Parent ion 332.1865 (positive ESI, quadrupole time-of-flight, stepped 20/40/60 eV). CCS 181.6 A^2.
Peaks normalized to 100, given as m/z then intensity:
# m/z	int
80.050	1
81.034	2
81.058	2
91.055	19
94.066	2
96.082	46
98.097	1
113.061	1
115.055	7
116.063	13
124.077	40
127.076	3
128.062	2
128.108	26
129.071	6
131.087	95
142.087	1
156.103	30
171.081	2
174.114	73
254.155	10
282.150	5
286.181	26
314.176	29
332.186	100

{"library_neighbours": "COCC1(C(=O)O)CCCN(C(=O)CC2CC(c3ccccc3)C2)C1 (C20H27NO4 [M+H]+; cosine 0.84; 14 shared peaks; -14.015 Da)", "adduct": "[M+H]+", "candidate_formulas": "C19H25NO4 (+2.6 ppm), C12H22FN7O3 (+7.3 ppm), C15H27FN3O2P (-9.9 ppm); 27 CHNOPSFCl formulas within 10 ppm", "formula": "C19H25NO4", "fragments": "174.114 C8H16NO3+, 156.103 C8H14NO2+, 131.087 C10H11+, 124.077 C7H10NO+, 96.082 C6H10N+", "diagnostic_ions": "91.055 = benzyl/tropylium", "groups": "carboxylic acid, amide, methoxy, benzene ring, piperidine", "smiles": "C1CCC(COC)(C(=O)O)CN1C(=O)Cc1ccc2c(c1)CCC2"}
